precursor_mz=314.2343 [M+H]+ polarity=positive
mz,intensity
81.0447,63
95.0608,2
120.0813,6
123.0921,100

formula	C18H27N5
smiles	c1c(CNCC2CCN(C)C2c2cccnc2)cnn1CCC
instrument	Bruker timsTOF Pro 2
collision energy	40 eV
ccs	179.8
